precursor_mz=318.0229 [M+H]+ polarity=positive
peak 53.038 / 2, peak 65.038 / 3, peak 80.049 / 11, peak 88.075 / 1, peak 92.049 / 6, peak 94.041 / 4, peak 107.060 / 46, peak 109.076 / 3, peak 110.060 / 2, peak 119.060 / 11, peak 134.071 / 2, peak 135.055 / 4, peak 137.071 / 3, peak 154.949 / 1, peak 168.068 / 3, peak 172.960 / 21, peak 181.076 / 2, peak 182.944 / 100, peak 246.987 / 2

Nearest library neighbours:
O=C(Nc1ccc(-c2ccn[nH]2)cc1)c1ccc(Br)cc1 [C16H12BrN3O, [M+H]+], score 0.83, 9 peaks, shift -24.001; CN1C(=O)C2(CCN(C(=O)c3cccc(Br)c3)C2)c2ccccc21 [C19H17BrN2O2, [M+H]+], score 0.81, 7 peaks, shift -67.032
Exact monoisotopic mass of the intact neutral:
317.0164
What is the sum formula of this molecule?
C14H12BrN3O
Annotated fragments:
182.944 C7H4BrO+; 119.060 C7H7N2+; 107.060 C6H7N2+
Enter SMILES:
O=C(c1cccc(Br)c1)N1CCc2ncncc2C1
Instrument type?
Orbitrap ID-X
Energy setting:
NCE 60
